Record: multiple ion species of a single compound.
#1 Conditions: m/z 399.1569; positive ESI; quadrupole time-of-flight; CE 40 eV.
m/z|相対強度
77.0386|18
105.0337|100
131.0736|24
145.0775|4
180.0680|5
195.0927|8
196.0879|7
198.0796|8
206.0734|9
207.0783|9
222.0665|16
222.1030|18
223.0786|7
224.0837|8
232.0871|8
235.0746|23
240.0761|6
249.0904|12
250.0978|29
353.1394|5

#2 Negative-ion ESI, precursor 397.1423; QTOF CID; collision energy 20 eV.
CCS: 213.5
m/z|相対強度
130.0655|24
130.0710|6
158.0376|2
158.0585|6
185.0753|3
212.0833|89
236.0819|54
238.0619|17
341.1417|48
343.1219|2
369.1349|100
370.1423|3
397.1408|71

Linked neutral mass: 398.1496 from 399.1569 as [M+H]+; 398.1496 from 397.1423 as [M-H]-
1. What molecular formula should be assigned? C22H18N6O2
2. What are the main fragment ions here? from the [M+H]+ precursor, 224.0837 C13H10N3O+; 222.0665 C13H8N3O+; 206.0734 C13H8N3+; 105.0337 C7H5O+; 77.0386 C6H5+
3. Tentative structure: Cc1cccc(-n2cc(C(=O)Nc3ccc(NC(=O)c4ccccc4)nc3)nn2)c1
